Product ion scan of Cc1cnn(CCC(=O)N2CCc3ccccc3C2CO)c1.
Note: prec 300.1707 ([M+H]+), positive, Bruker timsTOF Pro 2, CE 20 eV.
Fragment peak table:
strong (>30%): 200.108 137.072 218.118
medium (5-30%): 146.097 300.171 83.061
weak (<5%): 164.108
